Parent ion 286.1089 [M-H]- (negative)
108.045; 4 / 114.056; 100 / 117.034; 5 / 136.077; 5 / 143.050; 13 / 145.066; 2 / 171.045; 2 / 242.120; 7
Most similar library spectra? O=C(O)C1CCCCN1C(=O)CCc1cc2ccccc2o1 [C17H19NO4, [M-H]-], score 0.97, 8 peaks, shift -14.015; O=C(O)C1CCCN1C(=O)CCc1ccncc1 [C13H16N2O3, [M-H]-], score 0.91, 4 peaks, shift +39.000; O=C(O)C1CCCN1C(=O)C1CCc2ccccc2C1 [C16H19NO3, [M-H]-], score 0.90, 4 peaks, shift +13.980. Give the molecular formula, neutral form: C16H17NO4. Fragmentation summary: 242.120 C15H16NO2-, 143.050 C10H7O-, 114.056 C5H8NO2-. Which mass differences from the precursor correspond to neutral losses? CO2 (carbon dioxide) to 242.120. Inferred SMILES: O=C(O)C1CCCN1C(=O)CCc1cc2ccccc2o1. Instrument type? Bruker timsTOF Pro 2. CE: 40 eV. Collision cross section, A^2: 172.7.
